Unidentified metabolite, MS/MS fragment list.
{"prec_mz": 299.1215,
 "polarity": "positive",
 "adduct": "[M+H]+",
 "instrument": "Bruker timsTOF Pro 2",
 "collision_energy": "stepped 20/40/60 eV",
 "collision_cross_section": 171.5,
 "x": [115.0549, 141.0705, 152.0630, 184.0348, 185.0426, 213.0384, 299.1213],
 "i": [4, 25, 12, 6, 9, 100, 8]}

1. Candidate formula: C17H18N2OS
2. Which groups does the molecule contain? amide; primary amine; benzene ring; pyrrolidine; thiophene
3. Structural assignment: NC1CCN(C(=O)c2cc3c(s2)-c2ccccc2CC3)C1
